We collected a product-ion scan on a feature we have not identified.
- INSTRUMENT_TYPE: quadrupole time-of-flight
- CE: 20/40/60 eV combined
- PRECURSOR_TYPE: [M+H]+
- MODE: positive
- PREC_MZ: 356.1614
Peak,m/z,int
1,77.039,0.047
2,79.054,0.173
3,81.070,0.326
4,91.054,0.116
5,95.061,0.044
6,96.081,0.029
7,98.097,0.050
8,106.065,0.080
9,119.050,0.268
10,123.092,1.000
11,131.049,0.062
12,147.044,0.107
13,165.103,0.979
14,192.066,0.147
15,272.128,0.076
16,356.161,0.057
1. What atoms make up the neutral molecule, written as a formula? C19H21N3O4
2. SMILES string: Cc1nc(C2(NC(=O)C3Cc4ccccc4C(=O)O3)CCCCC2)no1
